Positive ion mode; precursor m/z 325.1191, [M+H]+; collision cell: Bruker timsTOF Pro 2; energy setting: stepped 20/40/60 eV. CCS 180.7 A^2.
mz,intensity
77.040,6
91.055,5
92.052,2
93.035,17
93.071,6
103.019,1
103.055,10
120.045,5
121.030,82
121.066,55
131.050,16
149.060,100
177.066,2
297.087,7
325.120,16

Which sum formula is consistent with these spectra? C18H16N2O4. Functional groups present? amide, imide, benzene ring. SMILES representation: CCOc1ccccc1C(=O)Nc1ccc2c(c1)C(=O)N(C)C2=O.
